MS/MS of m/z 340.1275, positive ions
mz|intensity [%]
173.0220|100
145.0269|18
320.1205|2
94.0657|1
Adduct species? [M+H]+. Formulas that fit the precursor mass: C13H17F4N3O3 (-1.1 ppm), C12H18N7O3P (-1.9 ppm), C16H16F3N3O2 (+2.2 ppm), C8H21ClF3N7S (-5.2 ppm); 64 CHNOPSFCl formulas within 10 ppm. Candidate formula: C16H16F3N3O2. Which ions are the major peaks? 173.0220 C8H4F3O+; 145.0269 C7H4F3+. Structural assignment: Cc1noc(C2CCCN(C(=O)c3ccccc3C(F)(F)F)C2)n1. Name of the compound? 3-(3-methyl-1,2,4-oxadiazol-5-yl)-1-[2-(trifluoromethyl)benzoyl]piperidine. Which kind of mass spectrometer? Bruker timsTOF Pro 2. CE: 40 eV. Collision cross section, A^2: 163.7.
